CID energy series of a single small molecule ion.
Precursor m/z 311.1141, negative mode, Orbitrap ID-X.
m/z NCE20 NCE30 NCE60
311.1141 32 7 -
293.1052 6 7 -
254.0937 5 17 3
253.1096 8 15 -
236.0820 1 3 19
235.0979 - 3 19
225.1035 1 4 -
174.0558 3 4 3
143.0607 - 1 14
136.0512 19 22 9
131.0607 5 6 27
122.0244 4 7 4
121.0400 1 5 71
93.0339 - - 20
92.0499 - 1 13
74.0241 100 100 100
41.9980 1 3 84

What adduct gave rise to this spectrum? [M-H]-
Can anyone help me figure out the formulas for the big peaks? 254.0937 C14H12N3O2-; 253.1096 C14H13N4O-; 236.0820 C14H10N3O-; 143.0607 C9H7N2-; 131.0607 C8H7N2-; 121.0400 C6H5N2O-; 93.0339 C6H5O-; 74.0241 C2H4NO2-
What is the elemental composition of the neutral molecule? C16H16N4O3
SMILES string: CC(=NNC(=O)c1cccnc1)c1ccccc1OCC(N)=O
